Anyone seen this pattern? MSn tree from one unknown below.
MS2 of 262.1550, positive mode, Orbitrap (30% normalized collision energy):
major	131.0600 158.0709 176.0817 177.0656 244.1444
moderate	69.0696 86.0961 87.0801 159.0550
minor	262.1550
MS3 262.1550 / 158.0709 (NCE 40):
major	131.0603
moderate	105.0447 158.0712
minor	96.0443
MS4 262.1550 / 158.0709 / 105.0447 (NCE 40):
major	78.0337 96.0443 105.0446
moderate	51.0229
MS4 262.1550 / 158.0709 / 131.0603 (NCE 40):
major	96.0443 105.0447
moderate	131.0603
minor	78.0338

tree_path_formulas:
C14H20N3O2+, minus C5H12O2 gives C9H8N3+, minus C3H3N gives C6H5N2+
C14H20N3O2+, minus C5H12O2 gives C9H8N3+, minus CHN gives C8H7N2+
1. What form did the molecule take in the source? [M+H]+
2. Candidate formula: C14H19N3O2
3. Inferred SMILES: CC(O)C(C)(C)NC(=O)Cc1cn2ccccc2n1
